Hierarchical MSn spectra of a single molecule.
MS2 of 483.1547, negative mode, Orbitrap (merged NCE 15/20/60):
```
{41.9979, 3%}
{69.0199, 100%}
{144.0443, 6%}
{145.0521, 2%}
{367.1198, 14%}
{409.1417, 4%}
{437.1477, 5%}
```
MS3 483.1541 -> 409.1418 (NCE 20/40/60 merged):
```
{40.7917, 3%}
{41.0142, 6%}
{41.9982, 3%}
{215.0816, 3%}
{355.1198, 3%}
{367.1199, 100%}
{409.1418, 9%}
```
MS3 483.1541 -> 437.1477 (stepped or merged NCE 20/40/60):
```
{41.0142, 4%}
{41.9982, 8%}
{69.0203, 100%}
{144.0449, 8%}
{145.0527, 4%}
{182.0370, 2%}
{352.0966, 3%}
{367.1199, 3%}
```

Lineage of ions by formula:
C23H24ClN6O4- -(CH2O2)-> C22H22ClN6O2-
- Determine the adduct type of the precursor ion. [M+HCOO]-
- Top-ranked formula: C22H23ClN6O2
- How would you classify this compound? Indoles and derivatives / Indoles
- Structure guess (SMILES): COc1ccc2[nH]cc(CCNC(=O)CC(Cn3cnnn3)c3ccc(Cl)cc3)c2c1
